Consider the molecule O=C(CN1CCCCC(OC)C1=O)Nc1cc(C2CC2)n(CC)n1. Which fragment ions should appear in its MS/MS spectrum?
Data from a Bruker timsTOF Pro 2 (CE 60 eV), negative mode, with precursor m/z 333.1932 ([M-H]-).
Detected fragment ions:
122.072: 100% "C6H8N3-", 148.051: 10% "C7H6N3O-", 134.072: 6% "C7H8N3-".
Ion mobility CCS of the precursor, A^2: 191.7
